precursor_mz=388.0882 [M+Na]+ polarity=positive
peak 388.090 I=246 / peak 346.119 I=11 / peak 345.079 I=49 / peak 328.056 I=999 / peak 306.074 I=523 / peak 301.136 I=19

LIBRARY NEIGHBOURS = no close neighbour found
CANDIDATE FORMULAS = C15H19N5O2S2 (+2.6 ppm), C13H16N7O4P (-3.2 ppm), C20H19N3S2 (-8.4 ppm); 116 CHNOPSFCl formulas within 10 ppm
FORMULA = C15H19N5O2S2
FRAGMENTS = 328.056 C14H15N3NaOS2+; 306.074 C14H16N3OS2+
SMILES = CC(Sc1nc(N)c2c3c(sc2n1)CCCCC3)C(=O)NC(N)=O
INSTRUMENT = Bruker timsTOF Pro 2
COLLISION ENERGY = 20 eV
CCS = 199.1
